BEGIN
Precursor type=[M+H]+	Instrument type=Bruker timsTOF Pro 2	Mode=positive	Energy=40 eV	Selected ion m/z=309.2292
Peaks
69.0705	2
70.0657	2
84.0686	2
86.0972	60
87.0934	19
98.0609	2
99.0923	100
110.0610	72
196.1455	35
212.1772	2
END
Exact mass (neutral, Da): 308.2212. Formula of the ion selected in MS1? C16H29N4O2+. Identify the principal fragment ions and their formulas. 110.0610 C6H8NO+, 99.0923 C5H11N2+, 86.0972 C5H12N+. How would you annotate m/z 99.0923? C5H11N2+. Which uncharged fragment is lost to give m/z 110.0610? C10H21N3O. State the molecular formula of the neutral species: C16H28N4O2. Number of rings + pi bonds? 5. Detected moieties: amide; primary amine; tertiary amine; piperazine. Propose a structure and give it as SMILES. Cc1nc(CN2CCN(C(=O)C(N)C(C)(C)C)CC2)oc1C.
